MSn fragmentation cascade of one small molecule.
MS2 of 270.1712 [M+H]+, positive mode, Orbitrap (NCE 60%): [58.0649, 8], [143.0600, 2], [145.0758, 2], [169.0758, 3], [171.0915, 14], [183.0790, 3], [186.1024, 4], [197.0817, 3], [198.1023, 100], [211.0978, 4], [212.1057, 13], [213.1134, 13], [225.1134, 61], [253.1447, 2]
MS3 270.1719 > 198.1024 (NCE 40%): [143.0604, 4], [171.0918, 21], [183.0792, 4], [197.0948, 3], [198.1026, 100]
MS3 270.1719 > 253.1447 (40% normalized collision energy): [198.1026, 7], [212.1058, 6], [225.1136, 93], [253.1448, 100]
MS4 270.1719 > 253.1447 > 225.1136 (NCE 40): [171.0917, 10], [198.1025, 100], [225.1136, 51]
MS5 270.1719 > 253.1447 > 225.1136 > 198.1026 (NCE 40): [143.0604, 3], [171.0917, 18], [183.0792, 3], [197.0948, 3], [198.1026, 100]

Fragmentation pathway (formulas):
C15H20N5+ -(C3H8N2)-> C12H12N3+
C15H20N5+ -(H3N)-> C15H17N4+ -(C2H4)-> C13H13N4+ -(CHN)-> C12H12N3+
- Chemical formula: C15H19N5
- Write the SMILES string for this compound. Cc1ccc2nc(NCCCN)c3ncc(C)n3c2c1
